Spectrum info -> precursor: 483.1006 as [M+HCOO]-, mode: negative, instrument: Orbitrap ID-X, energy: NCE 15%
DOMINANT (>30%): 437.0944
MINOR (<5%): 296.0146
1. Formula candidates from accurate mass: C16H30ClF2O3PS2 (-1.5 ppm), C20H23ClN2O5S (+1.8 ppm), C14H18F4N8S2 (-1.8 ppm), C27H16F2N2S (+5.0 ppm); 153 CHNOPSFCl formulas within 5 ppm
2. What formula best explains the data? C20H23ClN2O5S
3. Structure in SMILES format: O=C(COc1ccc(S(=O)(=O)NCc2ccccc2)cc1Cl)NCC1CCCO1
